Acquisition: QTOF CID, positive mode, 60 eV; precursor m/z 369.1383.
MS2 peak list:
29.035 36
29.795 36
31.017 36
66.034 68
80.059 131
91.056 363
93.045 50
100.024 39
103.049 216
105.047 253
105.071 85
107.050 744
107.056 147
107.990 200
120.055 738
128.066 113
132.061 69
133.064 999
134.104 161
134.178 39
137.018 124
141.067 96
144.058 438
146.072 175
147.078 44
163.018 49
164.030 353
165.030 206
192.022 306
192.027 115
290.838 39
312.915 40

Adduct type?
[M+H]+
Molecular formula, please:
C19H20N4O2S
Structure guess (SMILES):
Cn1cc(-c2nc(C(=O)NC3CC(C)(C)Oc4ccccc43)cs2)cn1
